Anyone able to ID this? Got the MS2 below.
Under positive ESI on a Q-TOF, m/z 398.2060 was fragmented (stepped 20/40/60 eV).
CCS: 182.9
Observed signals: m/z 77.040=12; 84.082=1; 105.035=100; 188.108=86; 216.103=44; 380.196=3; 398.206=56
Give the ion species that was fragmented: [M+H]+. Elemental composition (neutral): C20H26F3N3O2. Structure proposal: O=C(c1ccccc1)N1CCCC1(C)C(=O)NCC1CCN(CC(F)(F)F)C1.
